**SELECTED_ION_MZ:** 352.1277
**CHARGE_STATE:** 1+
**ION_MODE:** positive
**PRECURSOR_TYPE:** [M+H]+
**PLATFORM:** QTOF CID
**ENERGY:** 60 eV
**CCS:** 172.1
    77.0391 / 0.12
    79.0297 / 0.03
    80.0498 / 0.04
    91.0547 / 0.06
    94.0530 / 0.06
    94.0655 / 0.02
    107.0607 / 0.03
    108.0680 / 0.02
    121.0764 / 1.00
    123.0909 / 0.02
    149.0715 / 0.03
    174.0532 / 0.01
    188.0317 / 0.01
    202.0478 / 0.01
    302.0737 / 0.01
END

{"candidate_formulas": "C17H16F3N3O2 (+2.7 ppm), C15H21N5OS2 (+4.8 ppm), C13H25Cl2F2NO3 (+7.0 ppm), C12H14F5N7 (-7.6 ppm), C9H24Cl2FN7S (+8.3 ppm); 78 CHNOPSFCl formulas within 10 ppm", "formula": "C17H16F3N3O2", "fragments": "149.0715 C8H9N2O+, 121.0764 C7H9N2+, 94.0530 C5H6N2+, 91.0547 C7H7+, 77.0391 C6H5+", "diagnostic_ions": "77.0391 = phenyl", "smiles": "n1nc(C)cc(C(=O)N2CCOc3ccc(C(F)(F)F)cc32)c1CC"}
